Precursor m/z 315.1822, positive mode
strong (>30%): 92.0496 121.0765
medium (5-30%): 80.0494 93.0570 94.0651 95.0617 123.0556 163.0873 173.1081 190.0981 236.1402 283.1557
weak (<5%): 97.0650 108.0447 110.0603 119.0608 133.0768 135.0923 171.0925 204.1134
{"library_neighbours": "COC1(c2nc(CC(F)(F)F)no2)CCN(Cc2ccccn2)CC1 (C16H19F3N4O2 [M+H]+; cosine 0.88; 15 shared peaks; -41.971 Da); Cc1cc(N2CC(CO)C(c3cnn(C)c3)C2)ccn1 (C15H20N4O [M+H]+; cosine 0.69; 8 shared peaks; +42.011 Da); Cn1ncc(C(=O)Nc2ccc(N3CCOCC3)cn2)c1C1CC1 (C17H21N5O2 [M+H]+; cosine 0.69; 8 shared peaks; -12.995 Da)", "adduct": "[M+H]+", "neutral_mass": "314.1743", "formula": "C17H22N4O2", "fragments": "173.1081 C11H13N2+; 163.0873 C9H11N2O+; 123.0556 C6H7N2O+; 121.0765 C7H9N2+; 94.0651 C6H8N+; 93.0570 C6H7N+; 92.0496 C6H6N+; 80.0494 C5H6N+", "smiles": "COC1(c2nc(C3CC3)no2)CCN(Cc2ccccn2)CC1", "instrument": "Bruker timsTOF Pro 2", "collision_energy": "40 eV", "ccs": "179.0"}
